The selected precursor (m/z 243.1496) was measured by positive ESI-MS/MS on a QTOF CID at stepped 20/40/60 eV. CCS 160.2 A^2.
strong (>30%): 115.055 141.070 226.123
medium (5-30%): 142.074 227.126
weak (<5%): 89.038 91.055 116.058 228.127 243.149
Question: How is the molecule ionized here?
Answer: [M+H]+
Question: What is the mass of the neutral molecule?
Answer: 242.1419
Question: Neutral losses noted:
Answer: H3N (ammonia) to 226.123
Question: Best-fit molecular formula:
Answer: C15H18N2O
Question: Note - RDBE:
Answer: 8
Question: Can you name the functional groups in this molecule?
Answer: amide; primary amine; benzene ring
Question: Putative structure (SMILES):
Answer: c1ccc2c(CC(=O)NC(C)CN)cccc2c1
